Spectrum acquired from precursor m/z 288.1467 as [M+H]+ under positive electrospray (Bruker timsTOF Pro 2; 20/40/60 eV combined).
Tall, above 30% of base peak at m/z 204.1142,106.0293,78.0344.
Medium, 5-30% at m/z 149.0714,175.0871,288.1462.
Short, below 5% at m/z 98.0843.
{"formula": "C14H17N5O2", "smiles": "Cc1nc(CN2CCN(C(=O)c3cccnc3)CC2)no1"}
